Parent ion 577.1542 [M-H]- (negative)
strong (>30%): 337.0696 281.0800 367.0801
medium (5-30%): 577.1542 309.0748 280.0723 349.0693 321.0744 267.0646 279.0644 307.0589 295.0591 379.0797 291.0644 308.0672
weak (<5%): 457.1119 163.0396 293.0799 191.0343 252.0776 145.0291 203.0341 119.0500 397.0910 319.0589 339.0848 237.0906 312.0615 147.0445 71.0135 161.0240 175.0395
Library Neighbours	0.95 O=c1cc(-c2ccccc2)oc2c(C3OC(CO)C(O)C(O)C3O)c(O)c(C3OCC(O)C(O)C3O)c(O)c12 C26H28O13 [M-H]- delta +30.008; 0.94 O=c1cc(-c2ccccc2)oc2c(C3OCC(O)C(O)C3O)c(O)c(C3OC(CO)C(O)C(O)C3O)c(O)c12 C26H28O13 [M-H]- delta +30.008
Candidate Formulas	C18H28F5N8O4PS (+0.5 ppm), C16H35Cl2F3N8O3S2 (+2.1 ppm), C27H30O14 (-3.6 ppm); 402 CHNOPSFCl formulas within 5 ppm
Formula	C27H30O14
Smiles	O=c1cc(-c2ccccc2)oc2c(C3OC(CO)C(O)C(O)C3O)c(O)c(C3OC(CO)C(O)C(O)C3O)c(O)c12
Name	chrisin-6,8-C-glycoside
Reported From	Passiflora quadrangularis, Lychnophora ericoides
Instrument	Orbitrap ID-X
Collision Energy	merged NCE 20/45/60
